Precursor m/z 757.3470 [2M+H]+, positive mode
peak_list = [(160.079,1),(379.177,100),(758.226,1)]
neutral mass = 378.1692
formula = C21H22N4O3
groups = amide; lactam; benzene ring; pyridine
name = rac-(2R,3R)-1-methyl-5-oxo-N-(5-oxo-1-phenylpyrrolidin-3-yl)-2-(pyridin-3-yl)pyrrolidine-3-carboxamide
smiles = c1(C2C(C(=O)NC3CC(=O)N(c4ccccc4)C3)CC(=O)N2C)cccnc1
instrument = Bruker timsTOF Pro 2
collision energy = 20 eV
ccs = 260.2
